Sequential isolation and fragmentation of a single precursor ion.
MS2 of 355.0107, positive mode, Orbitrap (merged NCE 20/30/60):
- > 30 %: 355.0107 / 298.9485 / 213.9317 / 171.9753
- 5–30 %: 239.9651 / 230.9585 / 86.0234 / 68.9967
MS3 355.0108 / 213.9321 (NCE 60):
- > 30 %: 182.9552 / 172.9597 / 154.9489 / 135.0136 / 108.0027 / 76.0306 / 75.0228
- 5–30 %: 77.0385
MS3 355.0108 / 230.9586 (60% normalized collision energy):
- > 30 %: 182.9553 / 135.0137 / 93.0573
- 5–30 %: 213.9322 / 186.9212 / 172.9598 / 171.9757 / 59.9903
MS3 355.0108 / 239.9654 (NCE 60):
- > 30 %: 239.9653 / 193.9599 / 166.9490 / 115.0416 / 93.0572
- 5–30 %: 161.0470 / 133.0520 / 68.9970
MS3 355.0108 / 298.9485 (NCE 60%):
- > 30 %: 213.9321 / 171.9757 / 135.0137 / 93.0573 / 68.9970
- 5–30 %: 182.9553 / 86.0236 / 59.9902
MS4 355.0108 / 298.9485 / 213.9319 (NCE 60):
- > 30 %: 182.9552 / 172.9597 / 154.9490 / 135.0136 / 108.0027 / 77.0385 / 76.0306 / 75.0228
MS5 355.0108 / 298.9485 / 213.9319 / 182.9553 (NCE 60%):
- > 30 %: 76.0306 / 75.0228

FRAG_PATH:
C14H16BrN2O2S+, minus C4H8 gives C10H8BrN2O2S+
adduct: [M+H]+
formula: C14H15BrN2O2S
smiles: CC(C)CSc1nc(O)cc(=O)n1-c1ccc(Br)cc1
